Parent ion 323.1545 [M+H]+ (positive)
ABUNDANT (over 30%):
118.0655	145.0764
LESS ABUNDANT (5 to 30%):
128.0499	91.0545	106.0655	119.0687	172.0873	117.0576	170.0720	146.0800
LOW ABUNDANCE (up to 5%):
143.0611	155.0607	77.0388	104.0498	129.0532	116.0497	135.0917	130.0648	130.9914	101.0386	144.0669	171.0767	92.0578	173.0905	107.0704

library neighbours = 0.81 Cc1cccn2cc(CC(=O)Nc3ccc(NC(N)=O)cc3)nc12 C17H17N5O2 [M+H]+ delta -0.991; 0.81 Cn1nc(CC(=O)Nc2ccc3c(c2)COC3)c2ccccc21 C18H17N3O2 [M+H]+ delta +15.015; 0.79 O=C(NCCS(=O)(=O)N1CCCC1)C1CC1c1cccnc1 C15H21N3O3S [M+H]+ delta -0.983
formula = C15H22N4O2S
fragments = 118.0655 C8H8N+, 106.0655 C7H8N+, 91.0545 C7H7+
smiles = CC(C)n1cnc(S(=O)(=O)Nc2ccccc2CN(C)C)c1
name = N-{2-[(dimethylamino)methyl]phenyl}-1-(propan-2-yl)-1H-imidazole-4-sulfonamide
instrument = Bruker timsTOF Pro 2
collision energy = 60 eV
ccs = 172.1
